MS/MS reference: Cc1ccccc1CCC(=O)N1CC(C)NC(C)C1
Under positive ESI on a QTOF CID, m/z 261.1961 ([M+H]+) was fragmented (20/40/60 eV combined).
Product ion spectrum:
below 5% at m/z 244.170 [C16H22NO+]	113.108 [C6H13N2+].
5-30% at m/z 119.086 [C9H11+]	204.139 [C13H18NO+]	91.054 [C7H7+]	98.097 [C6H12N+]	77.039 [C6H5+]	79.054 [C6H7+]	103.054 [C8H7+]	117.070 [C9H9+].
above 30% of base peak at m/z 115.123 [C6H15N2+]	105.070 [C8H9+]	261.197 [C16H25N2O+].
CCS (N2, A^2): 159.1
